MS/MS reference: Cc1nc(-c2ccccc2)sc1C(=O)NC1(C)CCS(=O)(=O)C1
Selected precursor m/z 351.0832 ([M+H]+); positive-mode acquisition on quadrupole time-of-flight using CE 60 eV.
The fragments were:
219.0591 202
202.0326 158
176.0535 999
174.0380 157
121.0110 811
104.0498 918
73.0108 281
70.9952 138
